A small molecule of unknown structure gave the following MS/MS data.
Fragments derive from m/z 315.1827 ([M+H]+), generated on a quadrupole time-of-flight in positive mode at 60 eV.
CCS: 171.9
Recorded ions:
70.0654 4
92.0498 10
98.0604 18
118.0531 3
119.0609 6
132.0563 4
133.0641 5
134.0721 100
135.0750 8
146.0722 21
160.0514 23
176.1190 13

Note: [M+H]+ assumed; M = 315.1827 - 1.0073 = 314.1754 Da.
Candidates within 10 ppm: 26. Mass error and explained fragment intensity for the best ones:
C15H27N2O3P -1.6 ppm, 96%
C16H27ClN2O2 -2.2 ppm, 90%
C17H22N4O2 +3.7 ppm, 96%
C12H20F2N8 -7.9 ppm, 89%
C10H19FN10O +8.6 ppm, 89%
Parsimony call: C17H22N4O2 (+3.7 ppm, RDBE 9) beats C15H27N2O3P, which covers the fragments equally but needs more heteroatom kinds.
Sub-formulas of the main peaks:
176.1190 C10H14N3+, loss of C7H9NO2
160.0514 C8H6N3O+, loss of C9H17NO
146.0722 C8H8N3+, loss of C9H15NO2
134.0721 C7H8N3+, loss of C10H15NO2
119.0609 C7H7N2+, loss of C10H16N2O2
98.0604 C5H8NO+, loss of C12H15N3O
92.0498 C6H6N+, loss of C11H17N3O2
Pieces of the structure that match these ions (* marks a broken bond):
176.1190 *Nc1nc2ccccc2n1CCC
160.0514 *C(=O)Nc1nc2ccccc2n1*
146.0722 *Cn1c(N*)nc2ccccc21
134.0721 *Nc1nc2ccccc2n1*
The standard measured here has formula C17H22N4O2 and structure CCCn1c(NC(=O)C2CCN(C(C)=O)C2)nc2ccccc21.
